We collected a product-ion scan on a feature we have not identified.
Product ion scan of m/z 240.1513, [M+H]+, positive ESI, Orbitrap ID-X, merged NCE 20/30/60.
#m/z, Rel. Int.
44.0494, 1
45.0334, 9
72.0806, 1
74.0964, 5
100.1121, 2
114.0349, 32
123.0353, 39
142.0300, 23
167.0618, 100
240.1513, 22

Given [M+H]+, one obtains M = 240.1513 - 1.0073 = 239.1440 Da.
Tolerance 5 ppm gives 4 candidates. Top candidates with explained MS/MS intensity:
C14H22ClN -0.2 ppm, 52%
C9H19F2N3O2 -2.1 ppm, 9%
C12H18FN3O +2.6 ppm, 89%
C10H23FNO2P -4.3 ppm, 9%
m/z 123.0353 unexplained by C14H22ClN; explained by C12H18FN3O as C6H4FN2+.
Most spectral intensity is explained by C12H18FN3O; it sits at +2.6 ppm with RDBE 5.
Peak-by-peak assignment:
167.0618 C8H8FN2O+, loss of diethylamine (C4H11N)
123.0353 C6H4FN2+, loss of C6H15NO
74.0964 C4H12N+, loss of C8H7FN2O
Proposed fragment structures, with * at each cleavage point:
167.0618 *CCNC(=O)c1ccc(F)cn1
74.0964 *N(CC)CC
So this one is Melanin probe-1, C12H18FN3O, with SMILES CCN(CC)CCNC(=O)c1ccc(F)cn1.
